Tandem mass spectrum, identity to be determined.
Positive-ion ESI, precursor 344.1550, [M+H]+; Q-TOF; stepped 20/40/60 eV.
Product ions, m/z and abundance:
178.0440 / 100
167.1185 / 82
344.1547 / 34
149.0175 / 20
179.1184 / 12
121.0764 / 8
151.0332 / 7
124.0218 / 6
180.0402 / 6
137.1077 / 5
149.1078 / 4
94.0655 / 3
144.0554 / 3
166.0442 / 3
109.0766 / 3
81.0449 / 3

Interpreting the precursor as [M+H]+ gives M = 344.1550 - 1.0073, i.e. 343.1477 Da.
Accurate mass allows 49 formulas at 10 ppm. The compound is C17H21N5OS (+3.0 ppm, 10 rings plus double bonds).
Annotated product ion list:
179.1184 C10H15N2O+, loss of C7H7N3S
178.0440 C8H8N3S+, loss of C9H14N2O
167.1185 C9H15N2O+, loss of C8H7N3S
151.0332 C7H7N2S+, loss of C10H15N3O
149.0175 C7H5N2S+, loss of C10H17N3O
137.1077 C8H13N2+, loss of C9H9N3OS
121.0764 C7H9N2+, loss of C10H13N3OS
Cleavage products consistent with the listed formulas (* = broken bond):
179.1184 *CC1CCOC1c1ccnn1CC
178.0440 *CNc1ncnc2sc(C)cc12
167.1185 *C1CCOC1c1ccnn1CC
151.0332 *c1ncnc2sc(C)cc12
The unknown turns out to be N-{[(2R,3S)-2-(1-ethyl-1H-pyrazol-5-yl)oxolan-3-yl]methyl}-6-methylthieno[2,3-d]pyrimidin-4-amine; its formula is C17H21N5OS and its SMILES is CCn1nccc1C1OCCC1CNc1ncnc2sc(C)cc12.
